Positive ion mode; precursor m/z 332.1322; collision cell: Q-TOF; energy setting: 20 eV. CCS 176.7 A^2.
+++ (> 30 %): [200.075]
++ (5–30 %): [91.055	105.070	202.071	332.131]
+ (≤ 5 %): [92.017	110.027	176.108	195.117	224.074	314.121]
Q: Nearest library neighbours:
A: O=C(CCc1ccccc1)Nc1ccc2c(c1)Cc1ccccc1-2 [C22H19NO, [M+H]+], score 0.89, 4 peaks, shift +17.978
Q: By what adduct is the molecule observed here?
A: [M+H]+
Q: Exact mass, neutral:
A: 331.1242
Q: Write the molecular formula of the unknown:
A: C18H21NO3S
Q: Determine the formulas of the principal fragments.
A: 200.075 C9H14NO2S+, 110.027 C2H8NO2S+, 105.070 C8H9+, 91.055 C7H7+
Q: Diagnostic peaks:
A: 91.055 = benzyl/tropylium
Q: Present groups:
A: amide; sulfone; benzene ring
Q: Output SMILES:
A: c1ccccc1CS(=O)(=O)CCNC(=O)Cc1ccccc1C
Q: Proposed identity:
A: 2-(2-methylphenyl)-N-(2-phenylmethanesulfonylethyl)acetamide
